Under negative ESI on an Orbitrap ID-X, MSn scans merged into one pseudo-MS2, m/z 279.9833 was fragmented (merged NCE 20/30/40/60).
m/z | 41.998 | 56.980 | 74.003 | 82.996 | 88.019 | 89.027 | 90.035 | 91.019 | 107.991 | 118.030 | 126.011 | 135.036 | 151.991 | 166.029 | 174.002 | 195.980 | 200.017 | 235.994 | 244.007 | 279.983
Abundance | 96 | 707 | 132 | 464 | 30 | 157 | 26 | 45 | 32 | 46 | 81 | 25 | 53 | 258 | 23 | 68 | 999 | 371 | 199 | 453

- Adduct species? [M-H]-
- What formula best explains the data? C12H8ClNO3S
- Substructures: carboxylic acid; amide; benzene ring; thiophene; aryl chloride
- Proposed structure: s1cccc1C(=O)Nc1cc(C(=O)O)ccc1Cl
- Common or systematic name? 4-chloro-3-(thiophene-2-amido)benzoic acid
